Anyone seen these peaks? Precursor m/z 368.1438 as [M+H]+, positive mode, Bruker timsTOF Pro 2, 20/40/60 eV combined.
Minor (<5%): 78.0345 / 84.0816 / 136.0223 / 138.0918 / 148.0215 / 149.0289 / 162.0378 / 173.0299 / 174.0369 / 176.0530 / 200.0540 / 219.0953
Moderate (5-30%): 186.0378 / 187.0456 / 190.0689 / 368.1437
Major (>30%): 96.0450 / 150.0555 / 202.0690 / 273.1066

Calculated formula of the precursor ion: C20H22N3O2S+
Fragment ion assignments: 273.1066 C15H17N2OS+; 202.0690 C12H12NS+; 150.0555 C8H8NO2+
What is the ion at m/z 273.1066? C15H17N2OS+
Predicted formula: C20H21N3O2S
Double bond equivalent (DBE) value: 12
Structure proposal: c12ccccc1sc(C1CCCN(C(=O)CCn3ccccc3=O)C1)n2
